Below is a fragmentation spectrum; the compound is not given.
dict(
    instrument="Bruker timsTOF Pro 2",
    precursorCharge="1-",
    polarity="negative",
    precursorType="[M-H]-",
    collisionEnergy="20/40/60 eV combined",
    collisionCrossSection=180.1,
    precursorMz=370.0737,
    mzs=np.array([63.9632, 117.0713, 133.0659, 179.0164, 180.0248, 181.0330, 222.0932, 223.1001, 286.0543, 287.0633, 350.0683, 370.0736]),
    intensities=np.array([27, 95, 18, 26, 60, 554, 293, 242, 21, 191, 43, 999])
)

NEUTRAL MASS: 371.0803
PRECURSOR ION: C17H15F3NO3S-
FRAGMENTS: 350.0683 C17H14F2NO3S-; 287.0633 C15H13NO3S-; 181.0330 C9H9O2S-; 117.0713 C9H9-
NEUTRAL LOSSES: FH (hydrogen fluoride) to 350.0683
FORMULA: C17H16F3NO3S
RDBE: 9
GROUPS: aniline nitrogen, sulfonamide, benzene ring, trifluoromethyl
SMILES: O=S(=O)(Nc1ccccc1OCC(F)(F)F)c1ccc2c(c1)CCC2
NAME: N-[2-(2,2,2-trifluoroethoxy)phenyl]-2,3-dihydro-1H-indene-5-sulfonamide
